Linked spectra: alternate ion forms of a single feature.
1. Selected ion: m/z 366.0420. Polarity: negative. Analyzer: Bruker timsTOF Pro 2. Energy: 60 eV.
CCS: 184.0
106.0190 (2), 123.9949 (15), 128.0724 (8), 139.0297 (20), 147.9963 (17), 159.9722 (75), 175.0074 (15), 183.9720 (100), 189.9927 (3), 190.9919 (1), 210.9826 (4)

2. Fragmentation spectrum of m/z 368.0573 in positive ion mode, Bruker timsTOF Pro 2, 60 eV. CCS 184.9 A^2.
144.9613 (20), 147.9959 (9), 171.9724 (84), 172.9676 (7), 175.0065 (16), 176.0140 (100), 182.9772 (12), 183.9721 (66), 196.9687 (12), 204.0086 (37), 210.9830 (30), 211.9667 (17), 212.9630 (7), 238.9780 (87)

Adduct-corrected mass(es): 367.0493 from 366.0420 as [M-H]-; 367.0500 from 368.0573 as [M+H]+.
Q: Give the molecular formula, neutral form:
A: C16H15Cl2N3O3
Q: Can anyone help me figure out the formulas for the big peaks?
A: from the [M-H]- precursor, 210.9826 C9H5Cl2N2-; 175.0074 C9H4ClN2-; 139.0297 C9H3N2-; 128.0724 C6H10NO2-
Q: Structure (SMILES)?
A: O=C(O)C1CCCN(C(=O)c2cnn(-c3ccc(Cl)cc3Cl)c2)C1
